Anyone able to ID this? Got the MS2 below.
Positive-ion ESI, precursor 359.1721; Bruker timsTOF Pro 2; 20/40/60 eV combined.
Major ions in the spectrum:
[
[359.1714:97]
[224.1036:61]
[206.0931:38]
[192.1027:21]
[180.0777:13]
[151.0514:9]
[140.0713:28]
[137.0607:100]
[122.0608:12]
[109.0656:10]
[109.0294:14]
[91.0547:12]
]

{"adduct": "[M+H]+", "formula": "C18H22N4O4", "smiles": "Cc1noc(C2CC(=O)N(C3CN(C(=O)c4occc4C(C)C)C3)C2)n1"}
